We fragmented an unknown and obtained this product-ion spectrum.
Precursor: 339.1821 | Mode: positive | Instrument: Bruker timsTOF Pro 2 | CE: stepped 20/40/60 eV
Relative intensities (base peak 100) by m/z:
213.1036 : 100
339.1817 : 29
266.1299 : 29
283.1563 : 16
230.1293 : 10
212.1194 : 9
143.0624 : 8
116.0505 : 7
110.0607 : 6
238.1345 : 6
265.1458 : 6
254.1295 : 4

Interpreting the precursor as [M+H]+ gives M = 339.1821 - 1.0073, i.e. 338.1748 Da.
38 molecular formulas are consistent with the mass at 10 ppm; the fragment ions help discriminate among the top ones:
C19H22N4O2 +1.6 ppm, 100%
C9H20F2N10O2 +2.8 ppm, 95%
C12H19FN10O +6.2 ppm, 100%
C12H27N4O5P +8.6 ppm, 97%
Result: C19H22N4O2 (+1.6 ppm, RDBE 11). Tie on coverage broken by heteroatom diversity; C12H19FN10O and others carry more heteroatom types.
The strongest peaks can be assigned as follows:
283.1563 C16H19N4O+, loss of C3H4O
230.1293 C13H16N3O+, loss of C6H7NO
213.1036 C13H13N2O+, loss of C6H10N2O
212.1194 C13H14N3+, loss of C6H9NO2
143.0624 C9H7N2+, loss of C10H16N2O2
Hit: N-[(2-ethyl-1,3-oxazol-5-yl)methyl]-1-phenyl-5-(propan-2-yl)-1H-pyrazole-3-carboxamide, C19H22N4O2, CCc1ncc(CNC(=O)c2cc(C(C)C)n(-c3ccccc3)n2)o1
